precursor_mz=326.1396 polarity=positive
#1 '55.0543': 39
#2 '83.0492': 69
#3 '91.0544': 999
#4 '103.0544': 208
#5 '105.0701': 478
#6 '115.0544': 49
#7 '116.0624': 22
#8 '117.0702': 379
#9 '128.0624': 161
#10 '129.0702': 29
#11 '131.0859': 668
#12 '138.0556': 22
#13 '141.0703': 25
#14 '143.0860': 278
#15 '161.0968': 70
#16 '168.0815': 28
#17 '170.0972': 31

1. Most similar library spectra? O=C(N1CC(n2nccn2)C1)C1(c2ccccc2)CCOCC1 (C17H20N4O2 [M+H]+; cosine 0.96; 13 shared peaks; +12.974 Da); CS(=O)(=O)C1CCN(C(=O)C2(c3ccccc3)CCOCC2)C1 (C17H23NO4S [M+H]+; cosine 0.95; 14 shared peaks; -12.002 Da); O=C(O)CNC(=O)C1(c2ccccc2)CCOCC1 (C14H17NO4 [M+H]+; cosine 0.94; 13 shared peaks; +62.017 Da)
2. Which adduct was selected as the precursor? [M+H]+
3. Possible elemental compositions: C12H25ClN3O3P (+0.4 ppm), C9H20FN7O3S (-2.8 ppm), C19H19NO4 (+2.8 ppm); 22 CHNOPSFCl formulas within 5 ppm
4. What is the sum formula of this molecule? C19H19NO4
5. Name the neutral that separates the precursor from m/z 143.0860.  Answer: C8H9NO4
6. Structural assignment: O=C(Nc1ccc2c(c1)OCO2)C1(c2ccccc2)CCOCC1
7. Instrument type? Orbitrap ID-X
8. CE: NCE 60
